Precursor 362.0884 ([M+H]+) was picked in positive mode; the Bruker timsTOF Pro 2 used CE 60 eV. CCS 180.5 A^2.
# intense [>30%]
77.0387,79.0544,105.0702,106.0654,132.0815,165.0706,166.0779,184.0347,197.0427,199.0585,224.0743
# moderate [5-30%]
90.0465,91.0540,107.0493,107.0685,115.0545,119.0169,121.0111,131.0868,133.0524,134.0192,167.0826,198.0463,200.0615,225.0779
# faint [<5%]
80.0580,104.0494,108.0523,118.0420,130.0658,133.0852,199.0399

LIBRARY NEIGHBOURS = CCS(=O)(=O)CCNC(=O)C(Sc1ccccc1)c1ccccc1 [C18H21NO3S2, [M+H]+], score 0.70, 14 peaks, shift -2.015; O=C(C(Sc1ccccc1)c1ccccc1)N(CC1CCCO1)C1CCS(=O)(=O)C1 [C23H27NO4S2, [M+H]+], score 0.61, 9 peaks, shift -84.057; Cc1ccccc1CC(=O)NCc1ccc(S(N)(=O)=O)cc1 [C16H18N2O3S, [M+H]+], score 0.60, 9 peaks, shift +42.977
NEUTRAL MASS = 361.0806
FORMULA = C18H19NO3S2
FRAGMENTS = 224.0743 C11H14NO2S+; 197.0427 C13H9S+; 132.0815 C9H10N+; 106.0654 C7H8N+; 79.0544 C6H7+
DIAGNOSTIC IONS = 91.0540 = benzyl/tropylium; 77.0387 = phenyl
SMILES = O=C(NC1CCS(=O)(=O)C1)C(Sc1ccccc1)c1ccccc1
